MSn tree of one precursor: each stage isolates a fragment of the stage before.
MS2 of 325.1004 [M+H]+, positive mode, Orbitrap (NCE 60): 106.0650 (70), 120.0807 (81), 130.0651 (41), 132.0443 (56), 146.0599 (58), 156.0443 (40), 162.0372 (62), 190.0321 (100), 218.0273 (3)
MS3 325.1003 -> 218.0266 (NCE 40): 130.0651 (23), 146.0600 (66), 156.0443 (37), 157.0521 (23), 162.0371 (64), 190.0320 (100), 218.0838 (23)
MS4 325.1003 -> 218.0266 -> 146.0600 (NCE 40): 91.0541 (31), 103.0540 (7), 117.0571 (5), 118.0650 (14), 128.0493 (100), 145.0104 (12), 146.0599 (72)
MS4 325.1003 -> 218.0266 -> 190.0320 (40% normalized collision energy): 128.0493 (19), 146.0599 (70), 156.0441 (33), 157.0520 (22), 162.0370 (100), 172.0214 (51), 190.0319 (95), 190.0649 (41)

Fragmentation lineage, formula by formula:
C18H17N2O2S+ -(C7H9N)-> C11H8NO2S+ -(C2OS)-> C9H8NO+
C18H17N2O2S+ -(C7H9N)-> C11H8NO2S+ -(CO)-> C10H8NOS+
1. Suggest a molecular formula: C18H16N2O2S
2. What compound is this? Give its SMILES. C1CSC2(C(=O)Nc3ccccc32)N(c2ccc(C)cc2)C1=O
